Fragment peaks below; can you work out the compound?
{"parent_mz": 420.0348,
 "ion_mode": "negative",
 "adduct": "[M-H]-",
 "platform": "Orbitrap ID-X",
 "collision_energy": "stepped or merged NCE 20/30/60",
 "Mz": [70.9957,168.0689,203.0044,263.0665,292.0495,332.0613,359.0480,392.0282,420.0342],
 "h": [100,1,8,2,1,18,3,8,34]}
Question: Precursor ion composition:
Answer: C15H8F6N5OS-
Question: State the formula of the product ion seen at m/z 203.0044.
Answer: C5HF6N2-
Question: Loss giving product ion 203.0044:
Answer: C10H7N3OS
Question: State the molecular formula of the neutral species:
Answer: C15H9F6N5OS
Question: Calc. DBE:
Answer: 11
Question: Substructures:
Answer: amide; benzene ring; pyrazole; trifluoromethyl
Question: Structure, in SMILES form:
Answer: Cc1nnsc1C(=O)Nc1ccc(-n2nc(C(F)(F)F)cc2C(F)(F)F)cc1
